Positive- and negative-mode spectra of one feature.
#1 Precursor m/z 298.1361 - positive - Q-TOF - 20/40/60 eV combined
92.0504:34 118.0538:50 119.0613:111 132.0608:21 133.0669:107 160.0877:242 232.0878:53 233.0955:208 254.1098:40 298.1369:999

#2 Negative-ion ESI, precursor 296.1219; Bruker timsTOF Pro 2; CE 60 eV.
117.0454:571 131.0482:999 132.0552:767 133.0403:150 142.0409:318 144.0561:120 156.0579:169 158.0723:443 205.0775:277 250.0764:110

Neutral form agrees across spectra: 297.1288 from 298.1361 as [M+H]+, 297.1292 from 296.1219 as [M-H]-.
{"formula": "C17H16FN3O", "fragments": "from the [M+H]+ precursor, 254.1098 C15H13FN3+", "smiles": "Fc1ccccc1C1CN(c2nc3ccccc3[nH]2)CCO1", "name": "2-[2-(2-fluorophenyl)morpholin-4-yl]-1H-1,3-benzodiazole"}
